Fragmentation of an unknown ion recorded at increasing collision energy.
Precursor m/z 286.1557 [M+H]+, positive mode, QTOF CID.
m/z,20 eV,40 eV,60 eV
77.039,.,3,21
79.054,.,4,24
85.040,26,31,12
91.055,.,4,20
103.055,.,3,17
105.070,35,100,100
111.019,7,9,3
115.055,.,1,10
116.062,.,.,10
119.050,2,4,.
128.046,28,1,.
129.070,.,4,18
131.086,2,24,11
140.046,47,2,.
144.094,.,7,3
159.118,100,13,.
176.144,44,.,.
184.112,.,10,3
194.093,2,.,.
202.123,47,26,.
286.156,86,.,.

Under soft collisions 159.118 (C12H15+) leads; under hard collisions 105.070 (C8H9+) leads.
{"fragments": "202.123 C13H16NO+; 184.112 C13H14N+; 176.144 C12H18N+; 159.118 C12H15+; 140.046 C5H6N3O2+; 131.086 C10H11+; 129.070 C10H9+; 128.046 C4H6N3O2+", "formula": "C16H19N3O2", "smiles": "Cc1ccc(CC2CCCN2C(=O)Nc2ccon2)cc1", "name": "2-[(4-methylphenyl)methyl]-N-(1,2-oxazol-3-yl)pyrrolidine-1-carboxamide"}
